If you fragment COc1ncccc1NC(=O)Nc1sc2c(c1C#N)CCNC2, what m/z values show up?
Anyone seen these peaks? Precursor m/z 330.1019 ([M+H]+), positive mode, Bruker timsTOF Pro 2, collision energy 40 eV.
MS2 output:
  92.0371   24
  95.0609   23
  119.0243   34
  123.0558   85
  136.0272   445
  151.0506   1000
  178.0442   21
CCS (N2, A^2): 186.2
